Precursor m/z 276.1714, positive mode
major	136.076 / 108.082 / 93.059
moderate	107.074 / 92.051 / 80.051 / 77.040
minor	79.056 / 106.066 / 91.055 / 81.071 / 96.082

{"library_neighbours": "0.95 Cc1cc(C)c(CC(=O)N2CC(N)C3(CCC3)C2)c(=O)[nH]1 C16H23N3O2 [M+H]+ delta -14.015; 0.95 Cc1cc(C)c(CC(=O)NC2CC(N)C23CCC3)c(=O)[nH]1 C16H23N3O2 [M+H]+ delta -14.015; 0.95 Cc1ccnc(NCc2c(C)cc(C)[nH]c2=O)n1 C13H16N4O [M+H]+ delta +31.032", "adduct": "[M+H]+", "candidate_formulas": "C15H21N3O2 (+2.7 ppm), C14H26ClNO2 (-3.9 ppm), C10H21F4N3O (+7.4 ppm); 9 CHNOPSFCl formulas within 10 ppm", "formula": "C15H21N3O2", "precursor_ion": "C15H22N3O2+", "smiles": "c1(CC(=O)N2CC3CCC3(N)C2)c(C)cc(C)[nH]c1=O", "instrument": "Bruker timsTOF Pro 2", "collision_energy": "60 eV", "ccs": "166.0"}
